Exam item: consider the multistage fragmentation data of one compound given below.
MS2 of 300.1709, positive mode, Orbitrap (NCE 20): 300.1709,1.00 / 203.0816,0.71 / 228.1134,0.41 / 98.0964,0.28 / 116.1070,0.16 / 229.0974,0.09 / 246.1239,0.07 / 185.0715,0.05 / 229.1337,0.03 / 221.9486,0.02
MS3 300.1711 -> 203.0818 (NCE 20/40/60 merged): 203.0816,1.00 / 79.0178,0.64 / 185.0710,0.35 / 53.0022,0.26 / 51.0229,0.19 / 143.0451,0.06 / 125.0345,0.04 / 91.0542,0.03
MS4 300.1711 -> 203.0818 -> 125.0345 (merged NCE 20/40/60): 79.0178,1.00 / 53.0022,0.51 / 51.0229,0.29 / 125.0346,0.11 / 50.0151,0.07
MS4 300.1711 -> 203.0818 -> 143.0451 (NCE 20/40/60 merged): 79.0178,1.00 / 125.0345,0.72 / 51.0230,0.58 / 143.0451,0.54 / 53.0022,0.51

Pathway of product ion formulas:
C17H22N3O2+ -(C6H11N)-> C11H11N2O2+
{"adduct": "[M+H]+", "formula": "C17H21N3O2", "smiles": "CCC1CN(C(=O)c2cc(Cc3ccccc3)[nH]n2)CCO1"}
